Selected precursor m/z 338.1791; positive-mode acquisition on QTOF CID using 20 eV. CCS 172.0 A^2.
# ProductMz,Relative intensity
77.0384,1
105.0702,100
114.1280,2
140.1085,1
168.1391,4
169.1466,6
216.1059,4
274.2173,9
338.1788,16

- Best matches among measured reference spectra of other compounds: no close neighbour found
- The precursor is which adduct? [M+H]+
- Possible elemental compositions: C18H27NO3S (+2.0 ppm), C15H29Cl2N3O (+9.1 ppm), C15H23N5O4 (-9.4 ppm); 31 CHNOPSFCl formulas within 10 ppm
- What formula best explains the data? C18H27NO3S
- Annotation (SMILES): Cc1ccccc1CS(=O)(=O)C(C)C(=O)N1CC(C)CC(C)C1
